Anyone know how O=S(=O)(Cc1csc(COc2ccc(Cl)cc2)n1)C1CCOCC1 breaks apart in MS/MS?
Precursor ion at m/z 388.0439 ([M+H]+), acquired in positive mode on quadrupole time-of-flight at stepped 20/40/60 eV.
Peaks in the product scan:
**Dominant (> 30 %)** 83.050 [C5H7O+]; 111.014 [C5H5NS+]; 112.022 [C5H6NS+]; 238.010 [C11H9ClNOS+]; 261.050; 388.045 [C16H19ClNO4S2+]
**Intermediate (5–30 %)** 110.007 [C5H4NS+]; 113.021; 141.011 [C7H6ClO+]; 203.040; 210.015 [C10H9ClNS+]; 260.042 [C10H14NO3S2+]
